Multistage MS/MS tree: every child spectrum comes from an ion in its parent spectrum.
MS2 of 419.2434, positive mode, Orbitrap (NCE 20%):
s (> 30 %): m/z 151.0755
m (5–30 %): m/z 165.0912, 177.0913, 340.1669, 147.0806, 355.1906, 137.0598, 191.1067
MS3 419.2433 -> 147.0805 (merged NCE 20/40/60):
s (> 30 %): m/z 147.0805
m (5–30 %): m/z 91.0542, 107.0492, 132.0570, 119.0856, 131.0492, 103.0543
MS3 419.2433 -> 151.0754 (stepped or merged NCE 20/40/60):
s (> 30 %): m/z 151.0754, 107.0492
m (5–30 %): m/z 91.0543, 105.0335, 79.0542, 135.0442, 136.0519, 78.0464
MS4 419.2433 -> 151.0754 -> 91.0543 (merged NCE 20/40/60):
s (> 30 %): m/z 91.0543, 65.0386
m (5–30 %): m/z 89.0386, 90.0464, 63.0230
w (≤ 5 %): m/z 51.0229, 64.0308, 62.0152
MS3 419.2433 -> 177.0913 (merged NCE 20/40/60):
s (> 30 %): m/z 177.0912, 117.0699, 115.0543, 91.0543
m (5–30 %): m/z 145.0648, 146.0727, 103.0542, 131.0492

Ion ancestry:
C24H35O6+ -(C14H24O5)-> C10H11O+
C24H35O6+ -(C15H24O4)-> C9H11O2+ -(C2H4O2)-> C7H7+
C24H35O6+ -(C13H22O4)-> C11H13O2+
{"adduct": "[M+H]+", "formula": "C24H34O6", "class": "Lignans, neolignans and related compounds / Dibenzylbutane lignans", "np_class": "Shikimates and Phenylpropanoids; Lignans; Dibenzylbutane lignans", "smiles": "COCC(Cc1ccc(OC)c(OC)c1)C(COC)Cc1ccc(OC)c(OC)c1", "name": "Phyllanthin"}
